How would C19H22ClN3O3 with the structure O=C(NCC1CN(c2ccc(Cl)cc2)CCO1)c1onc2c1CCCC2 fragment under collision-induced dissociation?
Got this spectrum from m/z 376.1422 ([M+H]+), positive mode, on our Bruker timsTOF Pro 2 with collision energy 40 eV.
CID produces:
119.0735 23 C8H9N+
131.0732 19 C9H9N+
140.0265 31 C7H7ClN+
150.0556 71 C8H8NO2+
154.0423 33 C8H9ClN+
165.0342 19
166.0386 38
174.0918 20 C11H12NO+
182.0738 23 C10H13ClN+
210.0684 100 C11H13ClNO+
Collision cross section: 197.3
